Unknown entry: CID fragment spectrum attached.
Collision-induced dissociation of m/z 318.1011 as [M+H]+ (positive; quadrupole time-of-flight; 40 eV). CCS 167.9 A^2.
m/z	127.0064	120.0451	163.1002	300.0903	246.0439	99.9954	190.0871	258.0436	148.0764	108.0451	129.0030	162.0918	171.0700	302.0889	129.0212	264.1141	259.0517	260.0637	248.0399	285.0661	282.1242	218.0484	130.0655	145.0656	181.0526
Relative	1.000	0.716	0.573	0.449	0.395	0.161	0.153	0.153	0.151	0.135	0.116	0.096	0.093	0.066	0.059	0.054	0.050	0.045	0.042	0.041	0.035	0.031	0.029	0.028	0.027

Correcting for [M+H]+, the parent compound comes out at 318.1011 - 1.0073 = 317.0938 Da.
Formula: C16H16ClN3O2, +2.3 ppm, RDBE 10 (one of 56 candidates at 10 ppm).
Annotated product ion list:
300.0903 C16H15ClN3O+, loss of water (H2O)
246.0439 C12H9ClN3O+, loss of C4H8O
190.0871 C11H12NO2+, loss of C5H5ClN2
127.0064 C5H4ClN2+, loss of C11H13NO2
120.0451 C7H6NO+, loss of C9H11ClN2O
The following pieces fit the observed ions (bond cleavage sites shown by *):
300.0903 *c1ccccc1N(CC(*)(C)C)C(=O)c1nc(C)ncc1Cl
246.0439 *c1ccccc1N(*)C(=O)c1nc(C)ncc1Cl
190.0871 *C(=O)N1CC(C)(C)Oc2ccccc21
127.0064 *c1nc(C)ncc1Cl
Result: 4-(5-chloro-2-methylpyrimidine-4-carbonyl)-2,2-dimethyl-3,4-dihydro-2H-1,4-benzoxazine | C16H16ClN3O2 | O=C(c1nc(C)ncc1Cl)N1CC(C)(C)Oc2ccccc21
